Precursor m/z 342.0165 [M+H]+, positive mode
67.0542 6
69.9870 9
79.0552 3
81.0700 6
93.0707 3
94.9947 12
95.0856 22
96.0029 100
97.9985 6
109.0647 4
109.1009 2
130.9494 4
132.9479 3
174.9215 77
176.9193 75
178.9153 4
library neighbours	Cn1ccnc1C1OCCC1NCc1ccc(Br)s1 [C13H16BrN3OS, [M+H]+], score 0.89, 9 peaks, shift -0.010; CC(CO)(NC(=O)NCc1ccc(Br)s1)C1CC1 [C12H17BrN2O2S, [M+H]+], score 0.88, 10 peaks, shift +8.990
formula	C14H16BrNO2S
smiles	O=C1CC2(CCCCC2)C(=O)N1Cc1csc(Br)c1
instrument	Bruker timsTOF Pro 2
collision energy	60 eV
ccs	167.4
